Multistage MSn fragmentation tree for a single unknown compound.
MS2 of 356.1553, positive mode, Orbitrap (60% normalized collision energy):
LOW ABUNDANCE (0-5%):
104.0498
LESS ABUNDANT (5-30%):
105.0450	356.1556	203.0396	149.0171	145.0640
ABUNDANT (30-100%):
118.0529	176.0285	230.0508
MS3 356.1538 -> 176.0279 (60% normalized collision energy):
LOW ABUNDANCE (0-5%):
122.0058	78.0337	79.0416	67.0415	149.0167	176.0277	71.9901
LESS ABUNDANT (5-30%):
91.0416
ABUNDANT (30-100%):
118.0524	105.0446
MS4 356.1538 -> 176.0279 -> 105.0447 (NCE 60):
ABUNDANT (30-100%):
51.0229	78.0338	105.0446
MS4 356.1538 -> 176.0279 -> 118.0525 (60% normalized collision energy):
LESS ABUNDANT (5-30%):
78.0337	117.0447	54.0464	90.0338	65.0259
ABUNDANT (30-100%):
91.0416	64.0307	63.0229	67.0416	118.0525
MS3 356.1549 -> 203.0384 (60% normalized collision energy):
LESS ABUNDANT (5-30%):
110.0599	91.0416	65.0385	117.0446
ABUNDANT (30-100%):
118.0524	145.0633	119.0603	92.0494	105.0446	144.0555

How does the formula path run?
C18H22N5OS+ -(C9H15NO)-> C9H7N4S+
{"adduct": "[M+H]+", "formula": "C18H21N5OS", "smiles": "c1cncc(-c2cn3nc(N4CCOC5(CCCCC5)C4)sc3n2)c1"}
